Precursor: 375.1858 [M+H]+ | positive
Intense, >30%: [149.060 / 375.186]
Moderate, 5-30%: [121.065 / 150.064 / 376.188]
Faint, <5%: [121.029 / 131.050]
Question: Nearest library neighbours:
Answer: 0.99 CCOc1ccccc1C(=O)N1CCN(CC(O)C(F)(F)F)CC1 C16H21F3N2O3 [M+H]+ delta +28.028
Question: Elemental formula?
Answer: C19H26N4O2S
Question: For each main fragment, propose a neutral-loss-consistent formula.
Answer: 149.060 C9H9O2+, 121.065 C8H9O+
Question: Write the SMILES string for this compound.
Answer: CCOc1ccccc1C(=O)N1CCN(c2nnc(C(C)(C)C)s2)CC1
Question: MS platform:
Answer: Bruker timsTOF Pro 2
Question: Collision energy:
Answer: 20 eV
Question: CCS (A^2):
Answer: 193.1
